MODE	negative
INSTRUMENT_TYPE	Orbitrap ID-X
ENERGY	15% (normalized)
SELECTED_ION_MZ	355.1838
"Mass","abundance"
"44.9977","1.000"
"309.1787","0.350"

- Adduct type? [M+HCOO]-
- Predicted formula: C17H24F2N2O
- Loss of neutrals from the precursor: CH2O2 (formic acid from the adduct) to 309.1787
- Count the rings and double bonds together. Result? 6
- Substructures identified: amide, primary amine, benzene ring, aryl fluoride
- SMILES: CC(NC(=O)C(N)CC1CCCCC1)c1ccc(F)c(F)c1
